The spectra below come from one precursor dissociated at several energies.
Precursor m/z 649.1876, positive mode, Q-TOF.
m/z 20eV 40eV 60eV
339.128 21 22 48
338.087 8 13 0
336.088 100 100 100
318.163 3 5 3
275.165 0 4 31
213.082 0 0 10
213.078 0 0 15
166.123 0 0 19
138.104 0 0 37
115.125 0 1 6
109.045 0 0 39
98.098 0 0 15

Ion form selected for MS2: [2M+Na]+
Fragment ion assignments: 336.088 C14H19NNaO5S+, 166.123 C10H16NO+
What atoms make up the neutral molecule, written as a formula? C14H19NO5S
Deduced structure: C(=O)(NCC1CCS(=O)(=O)C1)c1cc(OC)cc(OC)c1
